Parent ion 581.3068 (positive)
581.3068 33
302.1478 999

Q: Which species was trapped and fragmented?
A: [2M+Na]+
Q: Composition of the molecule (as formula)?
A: C14H21N3O3
Q: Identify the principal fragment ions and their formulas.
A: 302.1478 C14H21N3NaO3+
Q: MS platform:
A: Bruker timsTOF Pro 2
Q: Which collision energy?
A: 20 eV
Q: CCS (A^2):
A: 239.1
